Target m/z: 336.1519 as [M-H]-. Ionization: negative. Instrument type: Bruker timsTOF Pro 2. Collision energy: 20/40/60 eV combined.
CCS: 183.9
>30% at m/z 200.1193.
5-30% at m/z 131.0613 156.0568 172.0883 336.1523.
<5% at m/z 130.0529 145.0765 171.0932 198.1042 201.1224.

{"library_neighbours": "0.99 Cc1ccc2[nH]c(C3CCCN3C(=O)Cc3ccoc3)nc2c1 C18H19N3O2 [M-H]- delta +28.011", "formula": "C20H20FN3O", "fragments": "200.1193 C12H14N3-, 172.0883 C10H10N3-, 156.0568 C9H6N3-, 131.0613 C8H7N2-", "smiles": "Cc1ccc2[nH]c(C3CCCN3C(=O)Cc3ccc(F)cc3)nc2c1", "name": "2-(4-fluorophenyl)-1-[2-(5-methyl-1H-1,3-benzodiazol-2-yl)pyrrolidin-1-yl]ethan-1-one"}
